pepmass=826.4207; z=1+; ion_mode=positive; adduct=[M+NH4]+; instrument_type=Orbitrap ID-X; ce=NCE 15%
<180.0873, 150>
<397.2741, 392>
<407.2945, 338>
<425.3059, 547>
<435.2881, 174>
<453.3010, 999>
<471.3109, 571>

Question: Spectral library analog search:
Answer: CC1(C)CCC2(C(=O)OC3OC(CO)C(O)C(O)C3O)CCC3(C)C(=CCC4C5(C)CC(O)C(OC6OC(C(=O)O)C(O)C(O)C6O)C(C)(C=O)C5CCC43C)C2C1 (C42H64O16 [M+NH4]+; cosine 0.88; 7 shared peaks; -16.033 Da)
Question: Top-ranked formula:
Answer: C41H60O16
Question: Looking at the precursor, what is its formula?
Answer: C41H64NO16+
Question: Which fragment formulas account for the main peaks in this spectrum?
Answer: 471.3109 C29H43O5+, 453.3010 C29H41O4+, 425.3059 C28H41O3+, 407.2945 C28H39O2+, 397.2741 C26H37O3+
Question: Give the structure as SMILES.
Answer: C=C1CCC2(C(=O)OC3OC(CO)C(O)C(O)C3O)CCC3(C)C(=CCC4C5(C)CC(O)C(OC6OC(C(=O)O)C(O)C(O)C6O)C(C)(C=O)C5CCC43C)C2C1
